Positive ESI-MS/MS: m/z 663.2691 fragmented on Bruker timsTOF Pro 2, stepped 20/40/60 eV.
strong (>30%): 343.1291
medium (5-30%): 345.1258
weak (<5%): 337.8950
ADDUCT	[2M+Na]+
FORMULA	C16H21ClN4O
FRAGMENTS	343.1291 C16H21ClN4NaO+
